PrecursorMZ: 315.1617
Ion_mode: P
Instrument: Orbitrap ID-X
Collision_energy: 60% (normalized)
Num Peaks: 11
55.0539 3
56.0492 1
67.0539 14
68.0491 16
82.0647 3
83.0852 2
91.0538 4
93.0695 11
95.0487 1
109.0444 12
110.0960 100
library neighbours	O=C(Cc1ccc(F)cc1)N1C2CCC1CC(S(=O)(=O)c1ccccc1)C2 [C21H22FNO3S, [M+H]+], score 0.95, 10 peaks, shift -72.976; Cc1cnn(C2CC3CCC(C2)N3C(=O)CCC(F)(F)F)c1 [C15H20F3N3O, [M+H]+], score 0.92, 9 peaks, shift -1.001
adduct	[M+H]+
neutral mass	314.1543
formula	C17H19FN4O
fragments	110.0960 C7H12N+, 109.0444 C7H6F+, 93.0695 C7H9+, 91.0538 C7H7+, 68.0491 C4H6N+, 67.0539 C5H7+
groups	amide, benzene ring, piperidine, pyrrolidine, aryl fluoride
smiles	O=C(Cc1ccc(F)cc1)N1C2CCC1CC(n1cncn1)C2
